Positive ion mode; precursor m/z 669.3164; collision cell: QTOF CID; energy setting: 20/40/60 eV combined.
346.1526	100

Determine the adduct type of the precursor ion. [2M+Na]+
Anyone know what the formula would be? C19H21N3O2
